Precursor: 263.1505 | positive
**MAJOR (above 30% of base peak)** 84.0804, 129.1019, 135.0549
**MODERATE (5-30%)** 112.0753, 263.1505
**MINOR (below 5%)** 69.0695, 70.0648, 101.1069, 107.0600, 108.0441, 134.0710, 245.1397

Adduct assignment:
[M+H]+
Formulas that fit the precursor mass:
C13H18N4O2 (+0.9 ppm), C13H26OS2 (+2.7 ppm), C10H19FN4O3 (-3.4 ppm); 4 CHNOPSFCl formulas within 5 ppm
Which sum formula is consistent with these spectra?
C13H18N4O2
Product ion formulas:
135.0549 C7H7N2O+; 129.1019 C6H13N2O+; 112.0753 C6H10NO+; 84.0804 C5H10N+; 69.0695 C5H9+
Candidate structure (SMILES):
C1CCNC(=O)C(NC(=O)c2cncnc2CC)C1
Which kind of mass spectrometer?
Orbitrap ID-X
Collision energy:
NCE 30
